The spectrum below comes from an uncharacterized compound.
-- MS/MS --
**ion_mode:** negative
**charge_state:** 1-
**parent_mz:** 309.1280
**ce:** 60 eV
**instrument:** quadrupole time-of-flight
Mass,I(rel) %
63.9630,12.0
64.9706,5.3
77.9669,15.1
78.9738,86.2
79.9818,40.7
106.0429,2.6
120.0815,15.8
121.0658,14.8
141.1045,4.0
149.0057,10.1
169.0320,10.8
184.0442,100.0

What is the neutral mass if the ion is [M-H]-? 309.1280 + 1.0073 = 310.1353 Da.
Within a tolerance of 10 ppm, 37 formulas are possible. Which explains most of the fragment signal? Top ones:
C15H22N2O3S +0.5 ppm, 100%
C12H23FN2O4S -3.2 ppm, 93%
C9H23N6O2PS +3.9 ppm, 100%
C8H19FN8O2S +5.5 ppm, 100%
Coverage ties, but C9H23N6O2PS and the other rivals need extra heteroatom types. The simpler C15H22N2O3S is right (+0.5 ppm; RDBE 6).
Identify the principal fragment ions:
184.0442 C8H10NO2S-, loss of C7H11NO
169.0320 C8H9O2S-, loss of C7H12N2O
149.0057 C8H5OS-, loss of C7H16N2O2
141.1045 C7H13N2O-, loss of C8H8O2S
79.9818 H2NO2S-, loss of C15H19NO
78.9738 HNO2S-, loss of C15H20NO
77.9669 NO2S-, loss of C15H21NO
64.9706 HO2S-, loss of C15H20N2O
63.9630 O2S-, loss of C15H21N2O
Rough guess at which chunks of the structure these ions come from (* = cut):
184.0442 *NS(=O)(=O)c1ccccc1CC
169.0320 *S(=O)(=O)c1ccccc1CC
141.1045 *NCC1CCN(C)C(=O)C1
79.9818 *NS(*)(=O)=O
So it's CCc1ccccc1S(=O)(=O)NCC1CCN(C)C(=O)C1, which fits C15H22N2O3S.
